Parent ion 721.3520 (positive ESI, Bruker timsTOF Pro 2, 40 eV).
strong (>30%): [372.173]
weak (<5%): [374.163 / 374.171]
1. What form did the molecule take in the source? [2M+Na]+
2. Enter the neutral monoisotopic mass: 349.1824
3. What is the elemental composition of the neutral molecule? C18H27N3O2S
4. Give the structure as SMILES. CC(NC(=O)NC1C2CCCOC2C1(C)C)c1csc(C2CC2)n1
5. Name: 1-[1-(2-cyclopropyl-1,3-thiazol-4-yl)ethyl]-3-{8,8-dimethyl-2-oxabicyclo[4.2.0]octan-7-yl}urea
